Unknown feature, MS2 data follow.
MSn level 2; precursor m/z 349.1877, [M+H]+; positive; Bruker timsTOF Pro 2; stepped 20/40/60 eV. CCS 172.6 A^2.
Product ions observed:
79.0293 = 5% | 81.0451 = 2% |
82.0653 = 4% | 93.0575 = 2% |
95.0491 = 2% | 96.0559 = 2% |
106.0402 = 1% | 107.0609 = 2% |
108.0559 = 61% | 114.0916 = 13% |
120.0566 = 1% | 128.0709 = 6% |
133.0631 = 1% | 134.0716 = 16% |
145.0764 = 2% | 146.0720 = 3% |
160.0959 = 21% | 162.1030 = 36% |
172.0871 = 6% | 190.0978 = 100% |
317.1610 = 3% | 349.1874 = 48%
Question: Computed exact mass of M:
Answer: 348.1798
Question: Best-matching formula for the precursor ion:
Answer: C17H25N4O4+
Question: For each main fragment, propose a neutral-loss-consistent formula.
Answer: 190.0978 C10H12N3O+, 172.0871 C10H10N3+, 162.1030 C9H12N3+, 160.0959 C7H14NO3+, 134.0716 C7H8N3+, 128.0709 C6H10NO2+, 114.0916 C6H12NO+, 108.0559 C5H6N3+
Question: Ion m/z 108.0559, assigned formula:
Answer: C5H6N3+
Question: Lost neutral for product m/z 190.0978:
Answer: C7H13NO3
Question: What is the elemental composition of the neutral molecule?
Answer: C17H24N4O4
Question: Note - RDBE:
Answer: 8
Question: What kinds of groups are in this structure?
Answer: carboxylic acid; amide; methoxy; aniline nitrogen; piperidine; pyrrolidine
Question: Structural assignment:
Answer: C1CN(C(=O)C2CCN(c3cnccn3)CC2)C(COC)(C(=O)O)C1
